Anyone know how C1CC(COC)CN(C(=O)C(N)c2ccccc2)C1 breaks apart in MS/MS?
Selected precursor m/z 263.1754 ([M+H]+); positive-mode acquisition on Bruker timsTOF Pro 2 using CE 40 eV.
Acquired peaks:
91.054 100
106.065 47
134.097 43
218.154 25
79.054 14
130.123 10
98.096 10
96.081 10
186.128 4
77.038 3
128.107 3
Ion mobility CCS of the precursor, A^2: 159.0
